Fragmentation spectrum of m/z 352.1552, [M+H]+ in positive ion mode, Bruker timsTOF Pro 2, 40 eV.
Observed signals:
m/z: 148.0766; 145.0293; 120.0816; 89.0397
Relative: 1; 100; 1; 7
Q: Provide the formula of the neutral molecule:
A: C21H21NO4
Q: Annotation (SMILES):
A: Cc1cccc(C(C)C)c1NC(=O)COC(=O)c1cc2ccccc2o1
Q: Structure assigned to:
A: {[2-methyl-6-(propan-2-yl)phenyl]carbamoyl}methyl 1-benzofuran-2-carboxylate
